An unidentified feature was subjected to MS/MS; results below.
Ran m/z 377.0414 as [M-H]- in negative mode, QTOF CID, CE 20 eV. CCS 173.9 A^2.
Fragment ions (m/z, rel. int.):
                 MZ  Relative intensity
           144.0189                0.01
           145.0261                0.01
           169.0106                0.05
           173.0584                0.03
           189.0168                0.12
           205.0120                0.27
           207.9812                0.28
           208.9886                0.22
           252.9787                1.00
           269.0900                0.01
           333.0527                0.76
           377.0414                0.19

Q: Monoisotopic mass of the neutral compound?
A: 378.0497
Q: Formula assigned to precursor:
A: C14H12F3N2O5S-
Q: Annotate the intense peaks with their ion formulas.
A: 333.0527 C13H12F3N2O3S-, 252.9787 C8H4F3O4S-, 208.9886 C7H4F3O2S-, 207.9812 C7H3F3O2S-, 189.0168 C8H4F3O2-, 169.0106 C8H3F2O2-
Q: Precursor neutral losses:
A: CO2 (carbon dioxide) to 333.0527
Q: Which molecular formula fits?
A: C14H13F3N2O5S
Q: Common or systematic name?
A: 4-[(5-ethyl-3-methyl-1,2-oxazol-4-yl)sulfamoyl]-2-(trifluoromethyl)benzoic acid
Q: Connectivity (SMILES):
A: CCc1onc(C)c1NS(=O)(=O)c1ccc(C(=O)O)c(C(F)(F)F)c1
